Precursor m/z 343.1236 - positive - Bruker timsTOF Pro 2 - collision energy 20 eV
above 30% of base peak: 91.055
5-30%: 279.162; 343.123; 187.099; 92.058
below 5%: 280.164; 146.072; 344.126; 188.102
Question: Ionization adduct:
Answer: [M+H]+
Question: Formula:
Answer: C17H18N4O2S
Question: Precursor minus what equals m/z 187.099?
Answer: C7H8O2S
Question: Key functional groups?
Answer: nitrile; sulfonamide; benzene ring; pyridine; piperazine
Question: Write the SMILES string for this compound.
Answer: N#Cc1ccnc(N2CCN(S(=O)(=O)Cc3ccccc3)CC2)c1
Question: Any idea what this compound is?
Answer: 2-(4-phenylmethanesulfonylpiperazin-1-yl)pyridine-4-carbonitrile
